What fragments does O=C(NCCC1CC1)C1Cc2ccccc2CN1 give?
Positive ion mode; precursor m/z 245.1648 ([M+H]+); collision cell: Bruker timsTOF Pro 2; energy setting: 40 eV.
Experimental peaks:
132.0811|1.00
130.0656|0.77
117.0577|0.12
115.0549|0.09
105.0705|0.07
103.0548|0.03
Ion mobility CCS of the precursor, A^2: 162.7
